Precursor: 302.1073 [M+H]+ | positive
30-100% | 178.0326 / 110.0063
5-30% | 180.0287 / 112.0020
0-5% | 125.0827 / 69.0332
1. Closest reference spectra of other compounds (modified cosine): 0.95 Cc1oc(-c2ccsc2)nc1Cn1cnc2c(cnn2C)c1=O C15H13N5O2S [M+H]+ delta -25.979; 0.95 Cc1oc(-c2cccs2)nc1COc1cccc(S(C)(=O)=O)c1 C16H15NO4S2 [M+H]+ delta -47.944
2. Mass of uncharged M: 301.0997
3. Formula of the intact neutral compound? C14H15N5OS
4. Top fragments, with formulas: 178.0326 C9H8NOS+, 125.0827 C5H9N4+
5. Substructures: tertiary amine, thiophene
6. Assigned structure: Cc1oc(-c2ccsc2)nc1CN1CCn2ncnc2C1
7. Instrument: Bruker timsTOF Pro 2
8. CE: 40 eV
9. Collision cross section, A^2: 165.0
